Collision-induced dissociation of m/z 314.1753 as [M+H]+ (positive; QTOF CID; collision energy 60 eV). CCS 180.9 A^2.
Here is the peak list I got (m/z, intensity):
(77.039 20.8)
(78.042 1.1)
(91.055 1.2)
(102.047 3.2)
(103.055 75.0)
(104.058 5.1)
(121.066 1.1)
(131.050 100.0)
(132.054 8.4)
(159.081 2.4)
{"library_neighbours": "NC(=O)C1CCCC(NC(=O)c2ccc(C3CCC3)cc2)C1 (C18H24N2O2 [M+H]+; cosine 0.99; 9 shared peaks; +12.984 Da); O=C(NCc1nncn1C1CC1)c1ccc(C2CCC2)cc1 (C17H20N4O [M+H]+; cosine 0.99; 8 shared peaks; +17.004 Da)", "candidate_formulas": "C19H23NO3 (+0.7 ppm), C16H24FNO4 (-2.9 ppm), C17H20FN5 (-7.2 ppm); 27 CHNOPSFCl formulas within 10 ppm", "formula": "C19H23NO3", "fragments": "131.050 C9H7O+; 103.055 C8H7+; 77.039 C6H5+", "smiles": "C1CC1C1CN(C(=O)c2ccc(C3CCC3)cc2)CC1C(=O)O", "name": "(3R,4R)-1-(4-cyclobutylbenzoyl)-4-cyclopropylpyrrolidine-3-carboxylic acid"}
